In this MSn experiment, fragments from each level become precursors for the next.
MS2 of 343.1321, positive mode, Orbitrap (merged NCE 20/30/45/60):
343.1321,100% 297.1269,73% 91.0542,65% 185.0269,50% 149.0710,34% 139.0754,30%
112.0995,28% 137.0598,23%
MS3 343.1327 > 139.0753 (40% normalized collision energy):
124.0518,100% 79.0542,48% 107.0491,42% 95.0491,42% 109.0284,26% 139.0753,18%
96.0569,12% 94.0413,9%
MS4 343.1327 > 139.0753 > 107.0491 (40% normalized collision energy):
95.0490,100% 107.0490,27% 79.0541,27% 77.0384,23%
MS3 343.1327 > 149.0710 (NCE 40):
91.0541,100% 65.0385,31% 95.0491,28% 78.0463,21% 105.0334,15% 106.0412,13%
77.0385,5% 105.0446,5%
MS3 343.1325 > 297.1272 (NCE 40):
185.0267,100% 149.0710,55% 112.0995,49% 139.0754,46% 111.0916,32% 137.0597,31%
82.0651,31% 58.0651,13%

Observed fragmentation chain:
C15H23N2O5S+ -(CH2O2)-> C14H21N2O3S+
{"adduct": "[M+H]+", "formula": "C15H22N2O5S", "smiles": "COc1ccc(S(=O)(=O)N2CCCN(CC(=O)O)CC2)cc1C"}
